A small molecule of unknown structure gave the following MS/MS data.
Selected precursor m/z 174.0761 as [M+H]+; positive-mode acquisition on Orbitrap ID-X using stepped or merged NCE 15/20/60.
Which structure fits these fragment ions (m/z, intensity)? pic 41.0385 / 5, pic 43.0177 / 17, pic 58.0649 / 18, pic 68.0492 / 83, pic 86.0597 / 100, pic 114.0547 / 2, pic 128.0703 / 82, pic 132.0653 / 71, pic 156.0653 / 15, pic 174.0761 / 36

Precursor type [M+H]+; M(neutral) = 174.0761 - 1.0073 = 173.0688 Da.
Only C7H11NO4 satisfies the 5 ppm criterion, deviating by +0.1 ppm (RDBE 3).
The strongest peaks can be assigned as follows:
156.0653 C7H10NO3+, loss of water (H2O)
132.0653 C5H10NO3+, loss of ketene (C2H2O)
128.0703 C6H10NO2+, loss of formic acid (or H2O + CO) (CH2O2)
86.0597 C4H8NO+, loss of C3H4O3
68.0492 C4H6N+, loss of C3H6O4
58.0649 C3H8N+, loss of C4H4O4
43.0177 C2H3O+, loss of C5H9NO3
41.0385 C3H5+, loss of C4H7NO4
Fragment-to-structure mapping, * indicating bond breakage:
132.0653 *N1CC(O)CC1C(=O)O
128.0703 *C1CC(O)CN1C(C)=O
86.0597 *C1CC(O)CN1*
Matched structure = (2R,4S)-1-acetyl-4-hydroxypyrrolidine-2-carboxylic acid, C7H11NO4, CC(=O)N1CC(O)CC1C(=O)O
Compound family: Carboxylic acids and derivatives / Amino acids, peptides, and analogues
